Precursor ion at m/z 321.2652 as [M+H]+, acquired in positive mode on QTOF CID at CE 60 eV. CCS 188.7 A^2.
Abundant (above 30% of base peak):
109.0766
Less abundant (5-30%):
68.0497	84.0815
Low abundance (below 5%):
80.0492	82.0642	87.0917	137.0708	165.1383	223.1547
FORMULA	C18H32N4O
NAME	2-[3,5-dimethyl-1-(2-methylpropyl)-1H-pyrazol-4-yl]-1-[3-(dimethylamino)-4-methylpyrrolidin-1-yl]ethan-1-one
SMILES	Cc1nn(CC(C)C)c(C)c1CC(=O)N1CC(C)C(N(C)C)C1
